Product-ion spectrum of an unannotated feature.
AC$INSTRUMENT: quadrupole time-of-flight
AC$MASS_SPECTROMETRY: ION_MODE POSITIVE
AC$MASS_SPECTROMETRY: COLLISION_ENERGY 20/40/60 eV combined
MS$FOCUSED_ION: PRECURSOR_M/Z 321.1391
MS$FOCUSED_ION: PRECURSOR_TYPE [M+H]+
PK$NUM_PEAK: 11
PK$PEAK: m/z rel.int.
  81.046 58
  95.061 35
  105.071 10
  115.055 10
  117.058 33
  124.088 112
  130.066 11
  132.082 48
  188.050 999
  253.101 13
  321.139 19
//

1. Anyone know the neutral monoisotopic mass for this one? 320.1307
2. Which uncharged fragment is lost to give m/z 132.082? C6H11N3O2S
3. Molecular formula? C15H20N4O2S
4. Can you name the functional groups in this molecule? sulfonamide, benzene ring, pyrazole
5. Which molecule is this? N-methyl-N-[2-(1H-pyrazol-1-yl)ethyl]-1,2,3,4-tetrahydroisoquinoline-2-sulfonamide
6. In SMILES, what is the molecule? CN(CCn1cccn1)S(=O)(=O)N1CCc2ccccc2C1
